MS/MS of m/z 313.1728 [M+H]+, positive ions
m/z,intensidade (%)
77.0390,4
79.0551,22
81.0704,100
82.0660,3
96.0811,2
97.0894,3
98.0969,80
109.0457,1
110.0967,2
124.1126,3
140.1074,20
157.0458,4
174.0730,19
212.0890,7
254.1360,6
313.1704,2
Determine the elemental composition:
C16H22F2N2O2
Top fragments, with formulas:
254.1360 C14H18F2NO+, 212.0890 C11H12F2NO+, 174.0730 C8H10F2NO+, 157.0458 C8H7F2O+, 140.1074 C8H14NO+, 98.0969 C6H12N+, 81.0704 C6H9+, 77.0390 C6H5+
Output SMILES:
C1CC(NC(C)=O)CCC1NCCOc1ccc(F)cc1F
Instrument:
Bruker timsTOF Pro 2
Which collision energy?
40 eV
Collision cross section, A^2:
171.7
